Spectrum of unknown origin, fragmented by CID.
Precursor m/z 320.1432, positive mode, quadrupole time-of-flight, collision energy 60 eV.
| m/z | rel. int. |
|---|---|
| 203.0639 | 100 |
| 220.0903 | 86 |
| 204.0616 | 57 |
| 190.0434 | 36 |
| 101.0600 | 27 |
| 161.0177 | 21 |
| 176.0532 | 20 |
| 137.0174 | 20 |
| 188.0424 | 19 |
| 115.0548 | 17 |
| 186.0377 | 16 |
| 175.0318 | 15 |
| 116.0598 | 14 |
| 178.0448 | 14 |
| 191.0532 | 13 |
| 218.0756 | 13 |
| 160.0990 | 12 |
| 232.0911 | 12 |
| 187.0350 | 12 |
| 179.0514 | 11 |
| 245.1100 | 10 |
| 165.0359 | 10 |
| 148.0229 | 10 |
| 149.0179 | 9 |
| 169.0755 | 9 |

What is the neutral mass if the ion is [M+H]+? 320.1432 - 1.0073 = 319.1359 Da.
A 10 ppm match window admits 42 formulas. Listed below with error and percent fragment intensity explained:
C10H20F3N3O5 +1.3 ppm, 70%
C16H21N3O2S +1.5 ppm, 96%
C15H23ClFNO3 +2.7 ppm, 71%
C13H19F2N3O4 +4.9 ppm, 72%
C9H18FN9OS +6.3 ppm, 86%
Fragment-based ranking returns C16H21N3O2S; error = +1.5 ppm, RDBE = 8.
With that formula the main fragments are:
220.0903 C11H14N3S+, loss of C5H8O2
203.0639 C11H11N2S+, loss of C5H11NO2
190.0434 C9H8N3S+, loss of C7H14O2
186.0377 C11H8NS+, loss of C5H14N2O2
175.0318 C9H7N2S+, loss of C7H15NO2
161.0177 C8H5N2S+, loss of C8H17NO2
101.0600 C5H9O2+, loss of C11H13N3S
We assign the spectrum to methyl 4-({8-thia-4,6-diazatricyclo[7.5.0.0,2,7]tetradeca-1(9),2,4,6-tetraen-3-yl}amino)butanoate, formula C16H21N3O2S, SMILES COC(=O)CCCNc1ncnc2sc3c(c12)CCCCC3.
